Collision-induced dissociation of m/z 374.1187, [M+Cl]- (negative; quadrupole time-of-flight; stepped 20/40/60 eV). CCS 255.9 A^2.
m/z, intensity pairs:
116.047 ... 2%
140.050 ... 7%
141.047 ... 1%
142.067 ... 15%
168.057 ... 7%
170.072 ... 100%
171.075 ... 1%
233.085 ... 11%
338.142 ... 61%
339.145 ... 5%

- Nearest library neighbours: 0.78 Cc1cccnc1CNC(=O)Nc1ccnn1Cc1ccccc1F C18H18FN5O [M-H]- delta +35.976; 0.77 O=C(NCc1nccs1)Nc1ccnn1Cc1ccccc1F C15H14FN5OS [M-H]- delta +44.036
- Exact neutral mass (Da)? 339.1495
- Neutral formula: C18H18FN5O
- Main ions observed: 338.142 C18H17FN5O-; 170.072 C10H8N3-; 168.057 C10H6N3-; 140.050 C10H6N-
- Which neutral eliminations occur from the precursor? ClH (hydrogen chloride) to 338.142
- Ring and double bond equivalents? 12
- Connectivity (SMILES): O=C(NCCc1ccccn1)Nc1ccnn1Cc1ccccc1F
